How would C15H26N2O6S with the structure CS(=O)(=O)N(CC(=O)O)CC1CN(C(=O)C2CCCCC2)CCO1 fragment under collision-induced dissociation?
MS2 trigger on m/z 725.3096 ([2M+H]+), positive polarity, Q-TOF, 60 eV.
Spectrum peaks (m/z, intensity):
<pre>
83.085, int 180
100.078, int 25
111.079, int 49
207.080, int 20
207.084, int 79
253.085, int 999
254.084, int 77
255.080, int 21
</pre>
Ion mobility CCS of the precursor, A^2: 254.3
